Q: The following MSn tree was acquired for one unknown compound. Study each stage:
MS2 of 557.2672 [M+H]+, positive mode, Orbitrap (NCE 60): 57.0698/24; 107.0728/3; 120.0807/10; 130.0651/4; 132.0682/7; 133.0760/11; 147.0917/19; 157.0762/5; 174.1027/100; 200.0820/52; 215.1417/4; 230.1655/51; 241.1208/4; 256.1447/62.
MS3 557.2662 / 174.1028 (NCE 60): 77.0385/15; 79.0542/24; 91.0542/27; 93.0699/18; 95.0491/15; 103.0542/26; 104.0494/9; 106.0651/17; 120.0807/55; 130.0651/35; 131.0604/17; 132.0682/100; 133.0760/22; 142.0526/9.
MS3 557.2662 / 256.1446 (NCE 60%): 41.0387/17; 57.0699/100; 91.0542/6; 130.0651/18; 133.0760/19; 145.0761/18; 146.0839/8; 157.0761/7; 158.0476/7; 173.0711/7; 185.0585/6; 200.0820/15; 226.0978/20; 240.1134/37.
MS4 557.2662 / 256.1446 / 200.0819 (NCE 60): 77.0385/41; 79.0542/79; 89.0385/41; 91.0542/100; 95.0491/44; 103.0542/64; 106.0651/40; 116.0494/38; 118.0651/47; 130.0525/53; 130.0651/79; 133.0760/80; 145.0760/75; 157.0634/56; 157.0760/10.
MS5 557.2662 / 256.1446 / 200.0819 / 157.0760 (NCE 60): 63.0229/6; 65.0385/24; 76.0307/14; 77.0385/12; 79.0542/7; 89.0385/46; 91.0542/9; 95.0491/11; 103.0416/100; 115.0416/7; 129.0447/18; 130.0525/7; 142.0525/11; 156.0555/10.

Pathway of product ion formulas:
C31H34FN6O3+, minus C21H22FN3O3 gives C10H12N3+
C31H34FN6O3+, minus C16H16FN3O2 gives C15H18N3O+, minus C4H8 gives C11H10N3O+, minus CHNO gives C10H9N2+
- what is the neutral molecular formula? C31H33FN6O3
- Canonical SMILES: O=C(NCc1cc(F)ccc1Oc1ccc2c(cnn2CCO)c1)Nc1cc(C(C)(C)C)nn1-c1ccc(C)cc1
- Name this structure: Pexmetinib
